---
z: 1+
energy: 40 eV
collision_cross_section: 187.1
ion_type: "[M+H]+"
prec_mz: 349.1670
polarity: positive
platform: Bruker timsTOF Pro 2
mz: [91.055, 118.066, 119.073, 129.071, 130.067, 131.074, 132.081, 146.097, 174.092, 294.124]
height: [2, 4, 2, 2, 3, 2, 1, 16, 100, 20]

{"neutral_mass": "348.1586", "precursor_ion": "C20H21N4O2+", "fragments": "294.124 C17H16N3O2+, 174.092 C11H12NO+, 146.097 C10H12N+, 118.066 C8H8N+", "formula": "C20H20N4O2", "rdbe": "13", "groups": "amide; lactam; aniline nitrogen; benzene ring; pyridine; alkyne", "smiles": "C1CCC(=O)N1c1cccc(CNc2ccc(C(=O)NCC#C)cn2)c1"}
